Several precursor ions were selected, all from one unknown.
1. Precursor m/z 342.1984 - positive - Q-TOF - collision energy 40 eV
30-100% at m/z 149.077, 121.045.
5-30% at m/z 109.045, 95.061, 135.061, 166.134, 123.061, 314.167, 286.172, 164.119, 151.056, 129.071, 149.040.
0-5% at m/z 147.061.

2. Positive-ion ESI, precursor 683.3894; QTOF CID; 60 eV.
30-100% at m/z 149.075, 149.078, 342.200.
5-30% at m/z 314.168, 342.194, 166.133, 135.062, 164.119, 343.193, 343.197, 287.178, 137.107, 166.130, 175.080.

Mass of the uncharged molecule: 341.1911 from 342.1984 as [M+H]+; 341.1911 from 683.3894 as [2M+H]+.
formula	C20H24FN3O
fragments	from the [2M+H]+ precursor, 166.133 C9H16N3+; 149.075 C10H10F+; 137.107 C8H13N2+
smiles	Cn1cc(CC2CCN(C(=O)C3(c4cccc(F)c4)CCC3)C2)cn1
